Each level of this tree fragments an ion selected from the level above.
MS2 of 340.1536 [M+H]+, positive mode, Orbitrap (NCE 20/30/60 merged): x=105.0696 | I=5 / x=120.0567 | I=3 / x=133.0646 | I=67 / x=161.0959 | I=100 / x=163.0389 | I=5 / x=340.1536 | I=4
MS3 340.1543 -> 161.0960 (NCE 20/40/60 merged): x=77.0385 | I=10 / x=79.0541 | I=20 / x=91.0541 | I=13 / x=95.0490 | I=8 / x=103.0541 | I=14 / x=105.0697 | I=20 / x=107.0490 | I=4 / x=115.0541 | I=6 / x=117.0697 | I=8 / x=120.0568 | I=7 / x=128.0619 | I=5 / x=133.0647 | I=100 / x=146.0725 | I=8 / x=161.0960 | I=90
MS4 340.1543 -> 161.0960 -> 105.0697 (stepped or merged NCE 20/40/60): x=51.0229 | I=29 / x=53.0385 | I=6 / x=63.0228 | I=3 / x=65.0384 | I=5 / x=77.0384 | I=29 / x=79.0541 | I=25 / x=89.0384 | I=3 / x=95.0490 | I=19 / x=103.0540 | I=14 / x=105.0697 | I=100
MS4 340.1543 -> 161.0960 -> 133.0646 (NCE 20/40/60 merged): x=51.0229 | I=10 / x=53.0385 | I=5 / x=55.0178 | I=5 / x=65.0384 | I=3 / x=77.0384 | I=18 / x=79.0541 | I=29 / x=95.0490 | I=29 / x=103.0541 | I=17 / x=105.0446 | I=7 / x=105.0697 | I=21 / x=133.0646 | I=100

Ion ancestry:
C20H22NO4+ -(C9H9NO3)-> C11H13O+ -(C3H4O)-> C8H9+
C20H22NO4+ -(C9H9NO3)-> C11H13O+ -(C2H4)-> C9H9O+
- Give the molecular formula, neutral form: C20H21NO4
- Candidate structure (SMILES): COC(=O)c1ccc(C(=O)NC(C)Cc2ccc3c(c2)CCO3)cc1
- Best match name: methyl 4-((1-(2,3-dihydrobenzofuran-5-yl)propan-2-yl)carbamoyl)benzoate
